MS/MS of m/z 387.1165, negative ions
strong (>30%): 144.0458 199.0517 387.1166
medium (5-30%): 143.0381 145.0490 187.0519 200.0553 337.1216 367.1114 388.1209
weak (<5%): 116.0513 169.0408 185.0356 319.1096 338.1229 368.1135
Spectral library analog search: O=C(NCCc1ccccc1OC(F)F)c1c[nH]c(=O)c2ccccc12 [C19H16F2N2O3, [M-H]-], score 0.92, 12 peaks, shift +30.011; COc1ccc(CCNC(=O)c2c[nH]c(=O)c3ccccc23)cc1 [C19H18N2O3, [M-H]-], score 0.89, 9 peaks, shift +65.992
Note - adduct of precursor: [M-H]-
Theoretical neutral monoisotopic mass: 388.1235
Formula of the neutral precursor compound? C20H18F2N2O4
Neutral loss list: FH (hydrogen fluoride) to 367.1114
Elucidated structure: [nH]1cc(C(=O)NCCc2ccc(OC)c(OC(F)F)c2)c2ccccc2c1=O
Instrument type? Bruker timsTOF Pro 2
Energy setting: 20/40/60 eV combined
Collision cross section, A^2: 181.7
